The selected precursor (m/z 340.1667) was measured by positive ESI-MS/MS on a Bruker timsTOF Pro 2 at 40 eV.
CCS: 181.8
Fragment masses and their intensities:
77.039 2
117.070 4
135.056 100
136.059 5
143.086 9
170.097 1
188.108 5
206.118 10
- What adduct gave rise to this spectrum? [M+H]+
- Which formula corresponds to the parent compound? C19H21N3O3
- Suggested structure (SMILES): O=C(O)c1ccccc1C1CCN(C(=O)c2n[nH]c3c2CCC3)CC1
